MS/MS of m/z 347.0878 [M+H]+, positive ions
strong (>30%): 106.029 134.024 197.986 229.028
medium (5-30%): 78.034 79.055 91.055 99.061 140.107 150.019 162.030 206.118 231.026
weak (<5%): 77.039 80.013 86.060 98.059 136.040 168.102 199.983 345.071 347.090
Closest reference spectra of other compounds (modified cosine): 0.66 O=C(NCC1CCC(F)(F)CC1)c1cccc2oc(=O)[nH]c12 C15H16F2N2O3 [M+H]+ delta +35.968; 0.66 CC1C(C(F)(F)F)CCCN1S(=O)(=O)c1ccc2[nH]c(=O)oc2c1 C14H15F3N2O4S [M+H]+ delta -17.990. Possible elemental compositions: C14H16F2N2O4S (+1.8 ppm), C15H9F3N6O (+4.4 ppm), C15H7FN10 (-9.8 ppm); 111 CHNOPSFCl formulas within 10 ppm. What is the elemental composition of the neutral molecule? C14H16F2N2O4S. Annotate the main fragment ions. 229.028 C8H9N2O4S+, 197.986 C7H4NO4S+, 134.024 C7H4NO2+, 106.029 C6H4NO+, 99.061 C6H8F+, 79.055 C6H7+. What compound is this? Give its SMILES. CN(C1CCC(F)(F)CC1)S(=O)(=O)c1ccc2[nH]c(=O)oc2c1. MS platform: Bruker timsTOF Pro 2. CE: stepped 20/40/60 eV. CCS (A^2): 176.5.
